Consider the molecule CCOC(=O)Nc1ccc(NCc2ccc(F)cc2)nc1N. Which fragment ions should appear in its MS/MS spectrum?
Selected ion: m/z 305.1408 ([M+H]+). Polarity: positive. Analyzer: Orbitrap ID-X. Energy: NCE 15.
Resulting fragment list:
**INTENSE** 196.0954 [C8H12N4O2+], 305.1405 [C15H18FN4O2+]
**MODERATE** 109.0448 [C7H6F+]
**FAINT** 150.0536 [C6H6N4O+], 259.0985 [C13H12FN4O+]
